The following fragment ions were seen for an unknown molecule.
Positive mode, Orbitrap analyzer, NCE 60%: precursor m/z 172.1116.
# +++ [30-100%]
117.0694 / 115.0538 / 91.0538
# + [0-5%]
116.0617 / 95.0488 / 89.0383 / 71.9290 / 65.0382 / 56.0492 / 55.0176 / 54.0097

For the [M+H]+ case the neutral comes to 172.1116 - 1.0073 = 171.1043 Da.
Single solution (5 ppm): C12H13N, -2.8 ppm, RDBE 7.
Given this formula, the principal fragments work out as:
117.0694 C9H9+, loss of C3H5N
116.0617 C9H8+, loss of C3H6N
115.0538 C9H7+, loss of C3H7N
91.0538 C7H7+, loss of C5H7N; benzyl/tropylium
56.0492 C3H6N+, loss of C9H8
Identify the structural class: Benzenoids > Indanes
Which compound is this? rasagiline, C12H13N, SMILES C#CCNC1CCc2ccccc21.
